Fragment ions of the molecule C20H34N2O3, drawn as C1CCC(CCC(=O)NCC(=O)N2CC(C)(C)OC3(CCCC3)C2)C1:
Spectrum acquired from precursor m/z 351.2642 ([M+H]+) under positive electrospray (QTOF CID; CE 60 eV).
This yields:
picco 182.1539: 4 C11H20NO+ / picco 152.1436: 61 C10H18N+ / picco 129.1022: 4 C6H13N2O+ / picco 125.0967: 8 C8H13O+ / picco 110.0968: 3 C7H12N+ / picco 109.1014: 3 C8H13+ / picco 107.0856: 34 C8H11+ / picco 105.0705: 3 C8H9+ / picco 98.0963: 2 C6H12N+ / picco 97.1014: 11 C7H13+ / picco 96.0812: 21 C6H10N+ / picco 95.0852: 3 C7H11+ / picco 93.0700: 5 C7H9+ / picco 91.0542: 11 C7H7+ / picco 84.0805: 10 C5H10N+ / picco 81.0698: 61 C6H9+ / picco 79.0540: 100 C6H7+ / picco 77.0385: 18 C6H5+ / picco 72.0806: 38 C4H10N+ / picco 70.0647: 3 C4H8N+
